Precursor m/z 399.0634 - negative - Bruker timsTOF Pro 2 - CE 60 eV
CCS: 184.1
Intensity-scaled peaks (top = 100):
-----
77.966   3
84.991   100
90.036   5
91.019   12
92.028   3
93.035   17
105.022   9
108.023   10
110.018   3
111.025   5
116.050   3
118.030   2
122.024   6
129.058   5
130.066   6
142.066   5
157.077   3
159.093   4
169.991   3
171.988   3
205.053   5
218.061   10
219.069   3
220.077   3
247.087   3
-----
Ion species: [M-H]-
Predicted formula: C17H15F3N2O4S
Top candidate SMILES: c1ccc2[nH]ccc2c1CCNS(=O)(=O)c1c(O)cccc1OC(F)(F)F
